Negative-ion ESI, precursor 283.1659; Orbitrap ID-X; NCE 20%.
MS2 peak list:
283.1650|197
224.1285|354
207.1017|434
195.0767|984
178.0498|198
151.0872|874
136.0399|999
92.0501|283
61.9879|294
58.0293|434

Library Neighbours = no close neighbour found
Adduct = [M-H]-
Neutral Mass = 284.1736
Formula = C14H24N2O4
Fragments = 195.0767 C9H11N2O3-; 151.0872 C8H11N2O-; 136.0399 C7H6NO2-
Class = Carboxylic acids and derivatives / Amino acids, peptides, and analogues
Groups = carboxylic acid, amide, primary amine
Smiles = CCC(CC)OC1C=C(C(=O)O)CC(N)C1NC(C)=O
Name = Oseltamivir acid
